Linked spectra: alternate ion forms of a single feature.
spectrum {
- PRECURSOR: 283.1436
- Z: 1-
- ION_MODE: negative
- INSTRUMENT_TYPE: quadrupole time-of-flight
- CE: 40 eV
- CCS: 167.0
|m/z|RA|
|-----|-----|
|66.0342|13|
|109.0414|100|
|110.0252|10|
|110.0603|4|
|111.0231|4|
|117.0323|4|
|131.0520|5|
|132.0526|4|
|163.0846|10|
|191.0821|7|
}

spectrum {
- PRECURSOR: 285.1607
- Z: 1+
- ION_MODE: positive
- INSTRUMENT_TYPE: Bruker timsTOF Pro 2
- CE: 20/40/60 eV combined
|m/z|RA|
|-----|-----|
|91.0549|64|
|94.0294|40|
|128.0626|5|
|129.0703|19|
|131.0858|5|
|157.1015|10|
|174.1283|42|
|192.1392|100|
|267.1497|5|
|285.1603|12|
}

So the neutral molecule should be 284.1509 from 283.1436 as [M-H]-; 284.1534 from 285.1607 as [M+H]+.
Which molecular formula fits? C17H20N2O2. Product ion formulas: from the [M-H]- precursor, 191.0821 C10H11N2O2-; 110.0603 C6H8NO-; 109.0414 C5H5N2O-; 66.0342 C4H4N-. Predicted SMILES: O=C(c1ccc[nH]1)N1CCCC1(CO)Cc1ccccc1. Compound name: [2-benzyl-1-(1H-pyrrole-2-carbonyl)pyrrolidin-2-yl]methanol.
